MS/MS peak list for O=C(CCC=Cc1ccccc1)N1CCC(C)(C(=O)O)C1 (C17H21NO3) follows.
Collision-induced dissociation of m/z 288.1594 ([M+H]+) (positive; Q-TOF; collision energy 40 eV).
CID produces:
82.0660 = 5 (C5H8N+)
84.0813 = 89 (C5H10N+)
91.0548 = 34 (C7H7+)
103.0546 = 3 (C8H7+)
112.0759 = 27 (C6H10NO+)
115.0543 = 29 (C9H7+)
117.0702 = 100 (C9H9+)
128.0709 = 4 (C6H10NO2+)
129.0706 = 4 (C10H9+)
130.0871 = 20 (C6H12NO2+)
131.0863 = 19 (C10H11+)
